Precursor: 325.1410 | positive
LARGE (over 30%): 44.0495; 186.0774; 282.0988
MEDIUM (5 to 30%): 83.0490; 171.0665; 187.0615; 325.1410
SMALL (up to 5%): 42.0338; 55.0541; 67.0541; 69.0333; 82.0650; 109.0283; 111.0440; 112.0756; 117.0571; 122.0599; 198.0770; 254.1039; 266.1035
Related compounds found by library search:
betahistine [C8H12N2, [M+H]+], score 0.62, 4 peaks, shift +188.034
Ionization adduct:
[M+H]+
Candidate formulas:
C16H16N6O2 (+0.8 ppm), C12H21FN2O7 (+1.4 ppm), C14H21N4O3P (-4.3 ppm); 28 CHNOPSFCl formulas within 5 ppm
Elemental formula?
C16H16N6O2
DBE:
12
Annotation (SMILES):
c1cnn(-c2cc(-c3noc(C45CNCC4COC5)n3)ccn2)c1
Which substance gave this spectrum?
rac-4-{5-[(3aR,6aR)-hexahydro-1H-furo[3,4-c]pyrrol-3a-yl]-1,2,4-oxadiazol-3-yl}-2-(1H-pyrazol-1-yl)pyridine
Instrument:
Orbitrap ID-X
Which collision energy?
NCE 45%
